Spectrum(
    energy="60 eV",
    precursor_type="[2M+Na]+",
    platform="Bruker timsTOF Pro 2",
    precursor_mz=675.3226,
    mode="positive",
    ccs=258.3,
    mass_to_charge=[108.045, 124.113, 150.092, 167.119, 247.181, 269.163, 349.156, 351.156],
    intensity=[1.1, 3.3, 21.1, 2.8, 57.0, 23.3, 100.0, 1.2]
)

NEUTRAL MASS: 326.1664
PRECURSOR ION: C32H52N4NaO6S2+
FRAGMENTS: 349.156 C16H26N2NaO3S+; 269.163 C15H22N2NaO+; 247.181 C15H23N2O+; 150.092 C9H12NO+; 124.113 C8H14N+
FORMULA: C16H26N2O3S
RDBE: 5
GROUPS: amide, sulfone
SMILES: Cc1c(C(=O)NC2CCCCC2S(C)(=O)=O)ccn1C(C)C
NAME: N-[(1R,2R)-2-methanesulfonylcyclohexyl]-2-methyl-1-(propan-2-yl)-1H-pyrrole-3-carboxamide
